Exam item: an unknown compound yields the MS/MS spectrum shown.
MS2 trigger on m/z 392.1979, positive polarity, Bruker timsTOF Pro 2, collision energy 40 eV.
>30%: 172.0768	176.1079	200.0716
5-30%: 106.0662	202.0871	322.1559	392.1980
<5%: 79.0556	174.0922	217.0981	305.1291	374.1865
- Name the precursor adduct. [M+H]+
- Identify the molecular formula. C23H25N3O3
- Resolved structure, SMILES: CCCC(=O)Nc1cccc(CNC(=O)c2cc3ccc(OC)cc3nc2C)c1
